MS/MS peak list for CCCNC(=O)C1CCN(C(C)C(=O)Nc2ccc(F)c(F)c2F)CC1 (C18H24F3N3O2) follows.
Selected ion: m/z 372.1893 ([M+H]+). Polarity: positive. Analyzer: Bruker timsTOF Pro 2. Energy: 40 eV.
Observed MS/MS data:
313.116 / 7 [C15H16F3N2O2+]
224.069 / 3
197.166 / 100 [C11H21N2O+]
154.124 / 10 [C9H16NO+]
138.092 / 43
110.097 / 11 [C7H12N+]
Collision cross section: 191.5
